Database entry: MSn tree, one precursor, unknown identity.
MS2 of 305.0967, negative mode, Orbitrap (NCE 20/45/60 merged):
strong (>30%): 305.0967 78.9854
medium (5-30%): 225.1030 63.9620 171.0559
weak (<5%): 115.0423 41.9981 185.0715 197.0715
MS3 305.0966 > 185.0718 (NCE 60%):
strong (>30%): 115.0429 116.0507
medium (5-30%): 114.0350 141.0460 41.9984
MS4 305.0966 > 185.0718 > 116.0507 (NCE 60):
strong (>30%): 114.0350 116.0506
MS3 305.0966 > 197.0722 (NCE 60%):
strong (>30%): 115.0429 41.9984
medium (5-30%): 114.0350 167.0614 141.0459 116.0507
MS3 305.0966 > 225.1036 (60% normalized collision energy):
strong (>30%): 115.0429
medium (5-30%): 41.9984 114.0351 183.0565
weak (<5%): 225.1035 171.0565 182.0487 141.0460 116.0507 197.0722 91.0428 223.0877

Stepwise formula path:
C15H17N2O3S- -(C4H8O2S)-> C11H9N2O- -(C3H3NO)-> C8H6N-
C15H17N2O3S- -(C3H8O2S)-> C12H9N2O-
C15H17N2O3S- -(CH4O2S)-> C14H13N2O-
adduct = [M-H]-
formula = C15H18N2O3S
smiles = C(=O)(c1ccc2cc[nH]c2c1)N1CCCC(S(C)(=O)=O)C1
